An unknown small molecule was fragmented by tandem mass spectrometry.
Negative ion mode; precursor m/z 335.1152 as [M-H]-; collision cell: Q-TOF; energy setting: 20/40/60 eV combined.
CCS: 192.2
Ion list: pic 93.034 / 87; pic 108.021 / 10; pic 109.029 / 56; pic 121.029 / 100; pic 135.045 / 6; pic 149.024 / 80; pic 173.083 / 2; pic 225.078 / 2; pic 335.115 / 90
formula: C18H16N4O3
smiles: O=C(Nc1ccnn1Cc1ccccn1)C1COc2ccccc2O1
